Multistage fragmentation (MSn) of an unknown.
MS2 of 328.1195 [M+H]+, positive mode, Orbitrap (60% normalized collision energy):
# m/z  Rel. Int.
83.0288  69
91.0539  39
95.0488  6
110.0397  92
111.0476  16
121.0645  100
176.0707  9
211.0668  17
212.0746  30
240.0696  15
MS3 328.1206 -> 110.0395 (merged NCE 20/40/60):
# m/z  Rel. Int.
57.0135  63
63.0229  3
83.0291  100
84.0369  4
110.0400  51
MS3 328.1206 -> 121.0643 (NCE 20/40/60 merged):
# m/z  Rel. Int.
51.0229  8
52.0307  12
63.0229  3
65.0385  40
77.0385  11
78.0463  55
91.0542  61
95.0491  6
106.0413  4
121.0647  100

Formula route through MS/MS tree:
C16H15FN5O2+ -(C8H6FN5O)-> C8H9O+
Q: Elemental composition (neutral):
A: C16H14FN5O2
Q: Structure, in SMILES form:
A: COc1cccc(CNC(=O)c2nnn(-c3ccc(F)cc3)n2)c1
